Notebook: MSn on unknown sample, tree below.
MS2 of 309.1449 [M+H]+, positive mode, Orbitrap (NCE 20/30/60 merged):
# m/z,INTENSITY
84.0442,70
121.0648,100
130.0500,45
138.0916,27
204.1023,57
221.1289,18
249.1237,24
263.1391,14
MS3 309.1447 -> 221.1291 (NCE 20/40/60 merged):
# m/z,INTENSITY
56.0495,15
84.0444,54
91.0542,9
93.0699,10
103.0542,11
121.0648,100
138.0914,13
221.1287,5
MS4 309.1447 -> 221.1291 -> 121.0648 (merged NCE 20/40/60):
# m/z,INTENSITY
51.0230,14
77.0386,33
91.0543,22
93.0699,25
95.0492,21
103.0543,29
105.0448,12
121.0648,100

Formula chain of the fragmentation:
C15H21N2O5+ -(C3H4O3)-> C12H17N2O2+ -(C4H8N2O)-> C8H9O+
Formula	C15H20N2O5
Smiles	CC(=O)NC(CCC(=O)O)C(=O)NCCc1ccc(O)cc1
